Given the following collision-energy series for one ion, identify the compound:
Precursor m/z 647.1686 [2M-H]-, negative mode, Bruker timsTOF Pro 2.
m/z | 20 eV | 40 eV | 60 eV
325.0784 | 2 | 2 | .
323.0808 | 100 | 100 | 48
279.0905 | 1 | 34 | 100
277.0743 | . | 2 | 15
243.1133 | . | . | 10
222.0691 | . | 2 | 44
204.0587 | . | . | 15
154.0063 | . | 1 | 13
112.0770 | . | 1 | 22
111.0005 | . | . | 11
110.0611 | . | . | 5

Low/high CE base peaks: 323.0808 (C15H16ClN2O4-) / 279.0905 (C14H16ClN2O2-).
formula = C15H17ClN2O4
smiles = C(=O)(c1ccc(Cl)cc1)N1CC(C(=O)NC)CCC1C(=O)O
